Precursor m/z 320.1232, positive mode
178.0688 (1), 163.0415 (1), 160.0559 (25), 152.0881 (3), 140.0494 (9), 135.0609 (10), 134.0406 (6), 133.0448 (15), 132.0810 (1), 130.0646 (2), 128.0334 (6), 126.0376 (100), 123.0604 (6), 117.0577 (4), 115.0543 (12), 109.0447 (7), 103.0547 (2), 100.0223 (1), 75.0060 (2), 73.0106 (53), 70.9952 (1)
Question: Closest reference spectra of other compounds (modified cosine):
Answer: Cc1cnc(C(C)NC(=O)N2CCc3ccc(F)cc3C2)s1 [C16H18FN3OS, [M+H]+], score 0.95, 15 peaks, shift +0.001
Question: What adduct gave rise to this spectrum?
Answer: [M+H]+
Question: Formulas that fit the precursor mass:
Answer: C8H20ClF2N7S (+0.5 ppm), C16H18FN3OS (+1.4 ppm), C15H20ClF2NO2 (+2.7 ppm), C10H23ClFN3O3S (+8.3 ppm), C21H18ClN (+9.9 ppm); 49 CHNOPSFCl formulas within 10 ppm
Question: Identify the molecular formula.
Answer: C16H18FN3OS
Question: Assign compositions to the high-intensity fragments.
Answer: 160.0559 C10H7FN+; 133.0448 C9H6F+; 126.0376 C6H8NS+
Question: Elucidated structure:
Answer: c1(C(C)NC(=O)N2CCc3cc(F)ccc3C2)ncc(C)s1
Question: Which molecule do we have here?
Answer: 6-fluoro-N-[1-(5-methyl-1,3-thiazol-2-yl)ethyl]-1,2,3,4-tetrahydroisoquinoline-2-carboxamide
Question: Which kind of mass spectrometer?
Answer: Bruker timsTOF Pro 2
Question: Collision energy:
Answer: 60 eV
Question: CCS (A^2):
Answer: 175.9
